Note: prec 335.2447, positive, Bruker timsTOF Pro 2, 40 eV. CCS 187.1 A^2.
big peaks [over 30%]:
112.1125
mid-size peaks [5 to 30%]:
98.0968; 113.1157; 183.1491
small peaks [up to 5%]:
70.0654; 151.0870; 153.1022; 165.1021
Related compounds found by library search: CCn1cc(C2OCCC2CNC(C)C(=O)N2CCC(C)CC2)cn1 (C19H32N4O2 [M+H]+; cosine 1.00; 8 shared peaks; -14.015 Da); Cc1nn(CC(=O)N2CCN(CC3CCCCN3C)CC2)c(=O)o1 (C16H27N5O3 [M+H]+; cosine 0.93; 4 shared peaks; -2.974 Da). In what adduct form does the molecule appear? [M+H]+. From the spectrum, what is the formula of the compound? C18H30N4O2. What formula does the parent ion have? C18H31N4O2+. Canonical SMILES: CC1CCN(C(=O)C(C)NCC2CCOC2c2cnn(C)c2)CC1. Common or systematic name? 2-({[2-(1-methyl-1H-pyrazol-4-yl)oxolan-3-yl]methyl}amino)-1-(4-methylpiperidin-1-yl)propan-1-one.
